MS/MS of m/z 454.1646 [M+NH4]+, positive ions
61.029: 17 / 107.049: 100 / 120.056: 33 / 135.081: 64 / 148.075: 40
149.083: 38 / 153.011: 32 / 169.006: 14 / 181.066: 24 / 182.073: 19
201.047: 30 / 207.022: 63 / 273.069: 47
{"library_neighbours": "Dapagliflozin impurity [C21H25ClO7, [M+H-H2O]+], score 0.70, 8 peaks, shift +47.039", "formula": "C22H25ClO7", "fragments": "207.022 C11H8ClO2+; 201.047 C13H10Cl+; 181.066 C13H9O+; 135.081 C9H11O+; 107.049 C7H7O+", "class": "Diphenylmethanes", "name": "Ertugliflozin", "smiles": "CCOc1ccc(Cc2cc(C34OCC(CO)(O3)C(O)C(O)C4O)ccc2Cl)cc1", "instrument": "Orbitrap ID-X", "collision_energy": "NCE 60%"}
